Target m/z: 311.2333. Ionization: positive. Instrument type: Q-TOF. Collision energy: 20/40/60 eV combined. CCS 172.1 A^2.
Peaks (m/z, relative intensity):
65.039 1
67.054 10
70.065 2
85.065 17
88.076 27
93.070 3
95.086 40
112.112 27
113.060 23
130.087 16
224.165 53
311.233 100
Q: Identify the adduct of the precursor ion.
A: [M+H]+
Q: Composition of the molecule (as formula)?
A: C17H30N2O3
Q: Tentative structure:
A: C1COCCN1C1(CNC(=O)C2CCCOC2)CCCCC1
